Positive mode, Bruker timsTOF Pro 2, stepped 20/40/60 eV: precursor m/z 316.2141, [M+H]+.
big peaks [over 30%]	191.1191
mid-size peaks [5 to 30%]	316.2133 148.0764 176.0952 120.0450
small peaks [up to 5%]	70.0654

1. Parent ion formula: C17H26N5O+
2. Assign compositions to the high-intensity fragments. 191.1191 C11H15N2O+, 148.0764 C9H10NO+, 120.0450 C7H6NO+, 70.0654 C4H8N+
3. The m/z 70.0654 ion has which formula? C4H8N+
4. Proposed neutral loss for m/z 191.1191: C6H11N3
5. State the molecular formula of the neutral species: C17H25N5O
6. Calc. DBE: 8
7. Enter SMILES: CCCn1c(C)nnc1CN1CCN(c2ccccc2O)CC1
